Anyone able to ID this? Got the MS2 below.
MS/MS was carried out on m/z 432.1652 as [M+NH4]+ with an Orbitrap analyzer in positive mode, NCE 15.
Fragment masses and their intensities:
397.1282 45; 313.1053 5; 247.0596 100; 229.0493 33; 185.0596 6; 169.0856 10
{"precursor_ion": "C22H26NO8+", "formula": "C22H22O8", "class": "Lignans, neolignans and related compounds > Lignan lactones > Podophyllotoxins", "np_class": "Shikimates and Phenylpropanoids > Lignans > Arylnaphthalene and aryltetralin lignans", "groups": "lactone, alcohol, methoxy, benzene ring", "name": "podophyllotoxin", "smiles": "COc1cc(C2c3cc4c(cc3C(O)C3COC(=O)C23)OCO4)cc(OC)c1OC"}
